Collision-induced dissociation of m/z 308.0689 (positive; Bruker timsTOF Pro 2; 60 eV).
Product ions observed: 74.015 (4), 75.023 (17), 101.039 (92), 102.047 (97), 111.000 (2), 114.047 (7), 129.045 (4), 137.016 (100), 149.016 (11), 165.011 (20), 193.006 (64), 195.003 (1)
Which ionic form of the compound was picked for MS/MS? [M+H]+. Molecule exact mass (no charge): 307.0611. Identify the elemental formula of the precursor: C15H15ClNO4+. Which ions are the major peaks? 193.006 C10H6ClO2+, 165.011 C9H6ClO+, 149.016 C9H6Cl+, 137.016 C8H6Cl+, 114.047 C9H6+, 102.047 C8H6+, 101.039 C8H5+. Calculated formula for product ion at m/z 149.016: C9H6Cl+. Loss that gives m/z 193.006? C5H9NO2. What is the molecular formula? C15H14ClNO4. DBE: 9. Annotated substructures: carboxylic acid; amide; benzene ring; pyrrolidine; furan; aryl chloride. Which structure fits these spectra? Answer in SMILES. C(=O)(O)C1CCN(C(=O)c2oc3c(Cl)cccc3c2C)C1.
